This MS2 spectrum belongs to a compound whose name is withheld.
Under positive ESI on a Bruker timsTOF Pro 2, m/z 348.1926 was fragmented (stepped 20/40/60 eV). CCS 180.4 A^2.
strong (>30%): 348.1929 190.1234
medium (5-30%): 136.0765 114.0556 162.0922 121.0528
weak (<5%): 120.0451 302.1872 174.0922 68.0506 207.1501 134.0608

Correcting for [M+H]+, the parent compound comes out at 348.1926 - 1.0073 = 347.1853 Da.
Tolerance 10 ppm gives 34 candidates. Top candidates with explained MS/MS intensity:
C18H25N3O4 +2.4 ppm, 96%
C12H26N7O3P +5.3 ppm, 92%
C13H23F2N7O2 -8.1 ppm, 92%
Fragment-based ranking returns C18H25N3O4; error = +2.4 ppm, RDBE = 8.
Assigned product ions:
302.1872 C17H24N3O2+, loss of formic acid (or H2O + CO) (CH2O2)
190.1234 C12H16NO+, loss of C6H10N2O3
174.0922 C11H12NO+, loss of C7H14N2O3
162.0922 C10H12NO+, loss of C8H14N2O3
136.0765 C8H10NO+, loss of C10H16N2O3
121.0528 C7H7NO+, loss of C11H19N2O3
120.0451 C7H6NO+, loss of C11H20N2O3
114.0556 C5H8NO2+, loss of C13H18N2O2
68.0506 C4H6N+, loss of C14H20N2O4
Portions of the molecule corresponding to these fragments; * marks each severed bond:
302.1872 *C1CCC(C(=O)NC2CCN(c3ccccc3OC)CC2)N1
190.1234 *C1CCN(c2ccccc2OC)CC1
174.0922 *Oc1ccccc1N1CCC(*)CC1
121.0528 *N(*)c1ccccc1OC
Pretty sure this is COc1ccccc1N1CCC(NC(=O)C2CCC(C(=O)O)N2)CC1 - formula checks out as C18H25N3O4.
